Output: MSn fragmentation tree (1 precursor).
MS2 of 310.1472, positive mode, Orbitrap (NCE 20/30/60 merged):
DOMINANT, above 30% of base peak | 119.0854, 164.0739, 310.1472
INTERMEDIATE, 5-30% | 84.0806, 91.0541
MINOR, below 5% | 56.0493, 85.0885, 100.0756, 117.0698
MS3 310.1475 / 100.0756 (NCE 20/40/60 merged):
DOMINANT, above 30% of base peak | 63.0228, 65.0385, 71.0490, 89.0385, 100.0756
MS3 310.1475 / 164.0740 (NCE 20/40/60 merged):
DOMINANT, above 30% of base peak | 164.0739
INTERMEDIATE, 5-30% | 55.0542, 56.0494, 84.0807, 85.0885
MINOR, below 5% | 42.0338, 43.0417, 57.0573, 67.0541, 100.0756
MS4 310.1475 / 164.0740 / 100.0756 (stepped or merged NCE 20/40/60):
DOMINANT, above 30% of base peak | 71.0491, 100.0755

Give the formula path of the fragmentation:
C16H24NO3S+, minus C11H14O2S gives C5H10NO+
C16H24NO3S+, minus C10H10O gives C6H14NO2S+, minus CH4OS gives C5H10NO+
Adduct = [M+H]+
Formula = C16H23NO3S
Smiles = CCc1cccc(CC(=O)N2CCC(CS(C)(=O)=O)C2)c1
